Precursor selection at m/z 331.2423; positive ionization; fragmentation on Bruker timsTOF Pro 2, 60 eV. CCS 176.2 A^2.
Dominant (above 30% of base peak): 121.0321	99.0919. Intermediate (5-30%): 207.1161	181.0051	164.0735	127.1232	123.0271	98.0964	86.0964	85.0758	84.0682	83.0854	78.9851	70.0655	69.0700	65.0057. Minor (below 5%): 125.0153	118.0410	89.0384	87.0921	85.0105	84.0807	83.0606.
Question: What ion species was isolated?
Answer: [M+H]+
Question: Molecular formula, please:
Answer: C17H34N2O2S
Question: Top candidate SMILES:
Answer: CC(C)C1CCC(N2CCN(CCCS(C)(=O)=O)CC2)CC1
